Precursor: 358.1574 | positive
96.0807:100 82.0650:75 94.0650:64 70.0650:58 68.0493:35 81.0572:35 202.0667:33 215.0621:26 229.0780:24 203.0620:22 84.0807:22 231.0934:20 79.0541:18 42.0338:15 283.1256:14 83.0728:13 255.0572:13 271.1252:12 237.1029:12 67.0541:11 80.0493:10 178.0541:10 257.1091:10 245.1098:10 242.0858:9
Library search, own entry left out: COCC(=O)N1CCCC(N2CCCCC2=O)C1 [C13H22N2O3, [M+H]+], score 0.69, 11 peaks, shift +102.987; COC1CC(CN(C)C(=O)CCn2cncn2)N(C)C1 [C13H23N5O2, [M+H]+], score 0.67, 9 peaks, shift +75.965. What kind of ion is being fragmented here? [M+H]+. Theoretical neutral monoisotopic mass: 357.1489. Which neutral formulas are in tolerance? C21H24ClNO2 (+1.6 ppm), C13H22F3N3O5 (-2.9 ppm), C19H20FN3O3 (+3.5 ppm), C11H21F6N3O3 (+4.0 ppm); 35 CHNOPSFCl formulas within 5 ppm. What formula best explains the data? C19H20FN3O3. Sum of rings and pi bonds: 11. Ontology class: Quinolines and derivatives / Quinoline carboxylic acids. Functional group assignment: carboxylic acid; tertiary amine; aniline nitrogen; benzene ring; pyridine; piperazine; pyrrolidine. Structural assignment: c12cc(N3CC4CC3CN4C)c(F)cc1c(=O)c(C(=O)O)cn2C1CC1. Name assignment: Danofloxacin. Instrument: Orbitrap ID-X. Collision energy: 60% (normalized).
